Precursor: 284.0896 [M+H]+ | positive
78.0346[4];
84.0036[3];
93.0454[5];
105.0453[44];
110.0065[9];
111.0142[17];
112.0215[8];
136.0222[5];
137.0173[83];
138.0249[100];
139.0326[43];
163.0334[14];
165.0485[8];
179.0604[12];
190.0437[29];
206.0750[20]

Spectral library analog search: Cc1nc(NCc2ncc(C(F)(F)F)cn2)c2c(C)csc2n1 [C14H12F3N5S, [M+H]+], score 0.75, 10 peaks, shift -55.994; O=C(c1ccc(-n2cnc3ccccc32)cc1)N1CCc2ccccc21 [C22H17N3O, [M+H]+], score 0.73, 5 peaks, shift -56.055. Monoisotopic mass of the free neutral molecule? 283.0813. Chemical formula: C12H17N3OS2. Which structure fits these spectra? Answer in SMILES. CS(=O)C(C)CNc1nc(C)nc2scc(C)c12. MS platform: Bruker timsTOF Pro 2. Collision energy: 60 eV. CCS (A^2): 162.7.
